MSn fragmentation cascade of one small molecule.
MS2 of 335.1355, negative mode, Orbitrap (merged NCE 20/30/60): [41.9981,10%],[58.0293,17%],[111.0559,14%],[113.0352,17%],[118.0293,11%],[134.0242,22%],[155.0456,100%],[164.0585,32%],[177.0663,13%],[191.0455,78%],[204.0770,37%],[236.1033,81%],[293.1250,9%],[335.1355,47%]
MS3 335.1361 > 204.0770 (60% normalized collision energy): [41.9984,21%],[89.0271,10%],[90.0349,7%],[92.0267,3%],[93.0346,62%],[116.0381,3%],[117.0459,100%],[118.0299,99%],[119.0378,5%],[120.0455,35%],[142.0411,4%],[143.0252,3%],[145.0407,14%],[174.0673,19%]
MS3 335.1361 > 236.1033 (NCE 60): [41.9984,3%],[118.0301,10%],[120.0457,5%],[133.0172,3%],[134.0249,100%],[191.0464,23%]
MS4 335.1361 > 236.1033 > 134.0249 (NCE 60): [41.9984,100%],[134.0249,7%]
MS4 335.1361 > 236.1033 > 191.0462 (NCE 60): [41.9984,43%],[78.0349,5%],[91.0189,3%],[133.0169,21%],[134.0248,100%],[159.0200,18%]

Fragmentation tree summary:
C15H19N4O5- -(C5H9NO3)-> C10H10N3O2-
C15H19N4O5- -(C4H5NO2)-> C11H14N3O3- -(C2H7N)-> C9H7N2O3-
1. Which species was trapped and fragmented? [M-H]-
2. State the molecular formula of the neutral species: C15H20N4O5
3. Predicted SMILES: CNC(=O)c1ccc(OC)c(NC(=O)CNC(=O)CNC(C)=O)c1
